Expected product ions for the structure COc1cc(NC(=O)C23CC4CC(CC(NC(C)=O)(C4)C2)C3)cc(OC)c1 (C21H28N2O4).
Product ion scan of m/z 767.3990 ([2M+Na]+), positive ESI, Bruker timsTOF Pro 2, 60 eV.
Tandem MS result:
M/Z | Relative | ion
395.1937 | 100 | C21H28N2NaO4+
314.1757 | 8 | C19H24NO3+
136.0769 | 3 | C8H10NO+
192.1374 | 3 | C12H18NO+
